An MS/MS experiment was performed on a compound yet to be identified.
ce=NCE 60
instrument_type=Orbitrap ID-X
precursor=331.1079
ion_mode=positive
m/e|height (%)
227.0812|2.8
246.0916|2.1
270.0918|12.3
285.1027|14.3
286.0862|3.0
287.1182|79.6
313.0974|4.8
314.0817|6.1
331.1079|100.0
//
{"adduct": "[M+H]+", "formula": "C20H14N2O3", "groups": "carboxylic acid; aniline nitrogen; benzene ring", "smiles": "N=c1ccc2c(-c3ccccc3C(=O)O)c3ccc(N)cc3oc-2c1", "name": "Rhodamine 110"}
